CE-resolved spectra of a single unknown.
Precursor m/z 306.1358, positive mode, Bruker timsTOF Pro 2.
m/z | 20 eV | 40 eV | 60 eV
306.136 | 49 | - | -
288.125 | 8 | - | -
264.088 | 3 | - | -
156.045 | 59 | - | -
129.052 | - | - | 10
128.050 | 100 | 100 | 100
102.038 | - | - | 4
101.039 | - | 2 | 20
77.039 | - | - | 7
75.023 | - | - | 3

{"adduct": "[M+H]+", "formula": "C17H15N5O", "smiles": "CC(C)n1cc(C#N)c(NC(=O)c2ccc3ccccc3n2)n1"}
